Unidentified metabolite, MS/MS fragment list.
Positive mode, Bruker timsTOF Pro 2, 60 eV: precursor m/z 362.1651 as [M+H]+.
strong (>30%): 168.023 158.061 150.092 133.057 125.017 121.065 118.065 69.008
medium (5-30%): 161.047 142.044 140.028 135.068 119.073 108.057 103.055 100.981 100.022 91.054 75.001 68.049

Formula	C17H23N5O2S
Smiles	COc1ccc(C(CNC(=O)Nc2nnc(C3CC3)s2)N(C)C)cc1
